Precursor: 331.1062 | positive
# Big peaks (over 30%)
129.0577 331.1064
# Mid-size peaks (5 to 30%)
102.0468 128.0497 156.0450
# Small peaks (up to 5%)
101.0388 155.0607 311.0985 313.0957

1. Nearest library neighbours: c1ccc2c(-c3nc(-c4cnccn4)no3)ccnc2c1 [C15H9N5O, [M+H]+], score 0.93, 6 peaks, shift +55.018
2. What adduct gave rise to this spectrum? [M+H]+
3. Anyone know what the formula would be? C18H13F3N2O
4. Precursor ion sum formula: C18H14F3N2O+
5. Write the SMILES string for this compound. Cc1ccc(C(F)(F)F)cc1NC(=O)c1ccc2ncccc2c1
6. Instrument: Bruker timsTOF Pro 2
7. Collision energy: 20/40/60 eV combined
8. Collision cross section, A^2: 177.2
